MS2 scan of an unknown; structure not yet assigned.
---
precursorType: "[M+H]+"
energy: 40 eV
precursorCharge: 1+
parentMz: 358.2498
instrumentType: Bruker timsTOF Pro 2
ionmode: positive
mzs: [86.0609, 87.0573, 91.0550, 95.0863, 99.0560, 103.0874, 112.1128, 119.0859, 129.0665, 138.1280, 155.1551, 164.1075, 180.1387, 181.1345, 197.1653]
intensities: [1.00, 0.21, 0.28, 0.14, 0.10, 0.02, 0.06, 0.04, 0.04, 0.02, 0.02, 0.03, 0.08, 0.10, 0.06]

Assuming [M+H]+, subtracting the adduct gives 358.2498 - 1.0073 = 357.2425 Da for the neutral.
My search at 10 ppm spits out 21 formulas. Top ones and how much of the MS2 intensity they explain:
C18H32FN3O3 -0.7 ppm, 91%
C19H36NO3P -2.1 ppm, 75%
C21H31N3O2 +2.5 ppm, 91%
C14H28FN9O +6.8 ppm, 89%
C18H35N3O2S -6.9 ppm, 91%
Candidate C21H31N3O2 preferred (+2.5 ppm, RDBE 8); candidates such as C18H32FN3O3 achieve the same coverage only with more heteroatom kinds.
Working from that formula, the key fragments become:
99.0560 C4H7N2O+, loss of C17H25NO
95.0863 C7H11+, loss of C14H21N3O2
91.0550 C7H7+, loss of C14H25N3O2; benzyl/tropylium
87.0573 C3H7N2O+, loss of C18H25NO
86.0609 C4H8NO+, loss of C17H24N2O
Product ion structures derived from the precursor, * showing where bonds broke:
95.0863 *CC1(*)CCCCC1
91.0550 *C(*)c1ccccc1
Output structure CCC(NC(=O)N1CCN(C(C)=O)C2(CCCCC2)C1)c1ccccc1, formula C21H31N3O2.
